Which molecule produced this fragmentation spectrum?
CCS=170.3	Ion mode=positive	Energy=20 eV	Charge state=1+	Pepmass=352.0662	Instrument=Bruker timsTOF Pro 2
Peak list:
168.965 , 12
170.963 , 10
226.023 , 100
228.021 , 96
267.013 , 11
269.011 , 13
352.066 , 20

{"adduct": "[M+H]+", "formula": "C15H18BrN3O2", "smiles": "Cc1cc(NC(=O)C(C)N(C)Cc2ccccc2Br)on1"}
